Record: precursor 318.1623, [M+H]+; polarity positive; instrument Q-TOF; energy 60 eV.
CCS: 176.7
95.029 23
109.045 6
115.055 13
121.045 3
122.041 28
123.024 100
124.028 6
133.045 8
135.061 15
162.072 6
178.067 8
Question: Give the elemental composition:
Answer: C17H20FN3O2
Question: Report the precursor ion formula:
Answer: C17H21FN3O2+
Question: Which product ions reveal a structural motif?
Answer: 109.045 = fluorobenzyl
Question: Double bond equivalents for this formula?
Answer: 9
Question: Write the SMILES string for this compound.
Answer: N(CCc1coc(-c2ccc(F)cc2)n1)C(=O)NC1CCCC1
